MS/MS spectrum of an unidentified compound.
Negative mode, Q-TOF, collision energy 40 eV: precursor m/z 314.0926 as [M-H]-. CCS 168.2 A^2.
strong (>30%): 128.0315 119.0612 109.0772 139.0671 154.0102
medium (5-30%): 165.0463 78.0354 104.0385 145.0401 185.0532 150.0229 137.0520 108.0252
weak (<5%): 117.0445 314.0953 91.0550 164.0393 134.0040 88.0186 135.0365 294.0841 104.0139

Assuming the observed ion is [M-H]-, M is 314.0926 + 1.0073 = 315.0999 Da.
Accurate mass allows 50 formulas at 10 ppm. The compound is C14H13F4N3O (+1.3 ppm, 8 rings plus double bonds).
Subformula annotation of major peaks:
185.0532 C8H7F2N2O-, loss of C6H5F2N
145.0401 C8H5N2O-, loss of C6H7F4N
139.0671 C7H8FN2-, loss of C7H4F3NO
137.0520 C7H6FN2-, loss of C7H6F3NO
128.0315 C6H4F2N-, loss of C8H8F2N2O
119.0612 C7H7N2-, loss of C7H5F4NO
109.0772 C6H9N2-, loss of C8H3F4NO
104.0385 C6H4N2-, loss of C8H8F4NO
78.0354 C5H4N-, loss of C9H8F4N2O
Substructures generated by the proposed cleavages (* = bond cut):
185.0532 *C(=O)Cc1c(C)nn(C(F)F)c1C
128.0315 *Nc1ccc(F)c(F)c1
109.0772 *Cc1c(C)nn(*)c1C
Everything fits 2-[1-(difluoromethyl)-3,5-dimethyl-1H-pyrazol-4-yl]-N-(3,4-difluorophenyl)acetamide, C14H13F4N3O, SMILES Cc1nn(C(F)F)c(C)c1CC(=O)Nc1ccc(F)c(F)c1.
